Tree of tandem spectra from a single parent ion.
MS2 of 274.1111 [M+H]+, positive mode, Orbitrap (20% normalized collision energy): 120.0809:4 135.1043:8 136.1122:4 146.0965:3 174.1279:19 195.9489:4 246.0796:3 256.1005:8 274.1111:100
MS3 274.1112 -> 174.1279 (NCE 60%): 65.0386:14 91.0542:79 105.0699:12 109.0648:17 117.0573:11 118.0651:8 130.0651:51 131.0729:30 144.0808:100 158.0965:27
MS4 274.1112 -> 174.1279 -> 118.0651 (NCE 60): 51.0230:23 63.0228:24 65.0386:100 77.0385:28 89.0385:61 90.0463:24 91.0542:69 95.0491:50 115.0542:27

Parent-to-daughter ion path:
C12H20NO4S+ -(H4O4S)-> C12H16N+ -(C4H8)-> C8H8N+
- Which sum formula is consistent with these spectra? C12H19NO4S
- Any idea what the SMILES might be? CCN(CC(O)CS(=O)(=O)O)c1cccc(C)c1
- Name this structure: N-Ethyl-N-(2-hydroxy-3-sulfopropyl)-3-toluidine
